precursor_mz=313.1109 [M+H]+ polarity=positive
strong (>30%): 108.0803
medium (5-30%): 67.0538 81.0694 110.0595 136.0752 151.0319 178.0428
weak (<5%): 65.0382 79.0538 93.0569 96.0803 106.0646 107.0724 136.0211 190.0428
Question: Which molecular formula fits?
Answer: C16H16N4OS
Question: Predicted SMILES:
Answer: Cc1ccc(C)n1CC(=O)Nc1nc(-c2ccccn2)cs1
Question: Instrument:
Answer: Orbitrap ID-X
Question: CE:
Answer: NCE 60
